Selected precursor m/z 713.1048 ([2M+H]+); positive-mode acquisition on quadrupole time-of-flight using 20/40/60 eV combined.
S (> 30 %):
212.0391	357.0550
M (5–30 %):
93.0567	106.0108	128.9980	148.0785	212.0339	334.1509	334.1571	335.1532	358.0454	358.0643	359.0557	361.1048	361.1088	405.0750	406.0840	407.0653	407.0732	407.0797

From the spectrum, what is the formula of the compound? C12H15F3N2O3S2
Precursor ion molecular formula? C24H31F6N4O6S4+
Total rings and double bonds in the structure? 5
Suggested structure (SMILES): CCC(=O)Nc1ccc(S(=O)(=O)NCCSC(F)(F)F)cc1
